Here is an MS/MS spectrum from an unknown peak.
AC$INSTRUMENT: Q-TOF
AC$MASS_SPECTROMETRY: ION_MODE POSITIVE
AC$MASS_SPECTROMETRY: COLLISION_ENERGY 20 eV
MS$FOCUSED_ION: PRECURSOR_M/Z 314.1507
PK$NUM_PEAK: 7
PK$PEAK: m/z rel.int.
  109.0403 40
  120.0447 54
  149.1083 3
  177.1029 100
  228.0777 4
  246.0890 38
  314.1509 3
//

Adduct [M+H]+ -> M = 314.1507 - 1.0073 = 313.1434 Da
Accurate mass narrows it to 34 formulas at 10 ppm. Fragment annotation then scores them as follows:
C10H19N9OS +0.3 ppm, 100%
C14H20FN3O4 -1.2 ppm, 98%
C17H19N3O3 +2.5 ppm, 100%
C12H20ClN7O +5.2 ppm, 84%
Equal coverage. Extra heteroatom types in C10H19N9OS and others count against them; C17H19N3O3 stands (+2.5 ppm, RDBE 10).
Diagnostic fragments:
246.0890 C12H12N3O3+, loss of C5H8
228.0777 C12H10N3O2+, loss of C5H10O
177.1029 C10H13N2O+, loss of C7H7NO2
149.1083 C9H13N2+, loss of C8H7NO3
120.0447 C7H6NO+, loss of C10H14N2O2
109.0403 C5H5N2O+, loss of C12H15NO2
Annotation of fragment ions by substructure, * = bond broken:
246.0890 *n1nc(C(=O)Nc2cccc(C(=O)O)c2)cc1C
228.0777 *C(=O)c1cccc(NC(=O)c2cc(C)n(*)n2)c1
177.1029 *C(=O)c1cc(C)n(C(C)C2CC2)n1
149.1083 *c1cc(C)n(C(C)C2CC2)n1
Final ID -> c1c(NC(=O)c2cc(C)n(C(C)C3CC3)n2)cccc1C(=O)O | C17H19N3O3
